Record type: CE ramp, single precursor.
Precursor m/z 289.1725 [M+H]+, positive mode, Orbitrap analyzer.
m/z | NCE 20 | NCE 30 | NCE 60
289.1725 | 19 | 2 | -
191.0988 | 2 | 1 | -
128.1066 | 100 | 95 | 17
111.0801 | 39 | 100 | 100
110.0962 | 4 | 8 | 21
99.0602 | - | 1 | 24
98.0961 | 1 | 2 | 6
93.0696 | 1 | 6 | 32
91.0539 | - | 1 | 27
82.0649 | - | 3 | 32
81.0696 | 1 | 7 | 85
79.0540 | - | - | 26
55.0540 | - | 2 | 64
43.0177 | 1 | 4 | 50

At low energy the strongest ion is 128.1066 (C7H14NO+), but at high energy 111.0801 (C7H11O+) outgrows it.
Formula	C14H22F2N2O2
Smiles	O=C(NC1CCC(F)(F)CC1)NC1CC12CCOCC2
